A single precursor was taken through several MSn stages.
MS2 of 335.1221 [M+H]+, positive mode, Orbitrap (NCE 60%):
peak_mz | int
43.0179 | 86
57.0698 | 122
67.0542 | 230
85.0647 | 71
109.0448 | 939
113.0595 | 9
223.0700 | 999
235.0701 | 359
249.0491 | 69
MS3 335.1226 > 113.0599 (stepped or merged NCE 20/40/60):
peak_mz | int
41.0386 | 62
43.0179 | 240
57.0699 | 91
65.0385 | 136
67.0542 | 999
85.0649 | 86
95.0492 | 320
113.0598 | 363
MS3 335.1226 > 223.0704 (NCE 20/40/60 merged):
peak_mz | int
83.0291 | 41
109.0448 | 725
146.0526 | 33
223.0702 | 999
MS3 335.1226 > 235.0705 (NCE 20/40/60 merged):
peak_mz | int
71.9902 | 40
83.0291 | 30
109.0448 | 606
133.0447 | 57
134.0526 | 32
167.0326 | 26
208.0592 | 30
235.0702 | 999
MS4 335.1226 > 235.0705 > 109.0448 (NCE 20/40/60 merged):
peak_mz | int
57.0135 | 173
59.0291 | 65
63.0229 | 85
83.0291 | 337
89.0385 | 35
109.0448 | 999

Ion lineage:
C17H20FN2O2S+ -(C11H11FN2S)-> C6H9O2+
C17H20FN2O2S+ -(C6H8O2)-> C11H12FN2S+
C17H20FN2O2S+ -(C5H8O2)-> C12H12FN2S+ -(C5H6N2S)-> C7H6F+
{"formula": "C17H19FN2O2S", "smiles": "Cc1nc(NC(=O)C2CCCOC2)sc1Cc1ccc(F)cc1"}
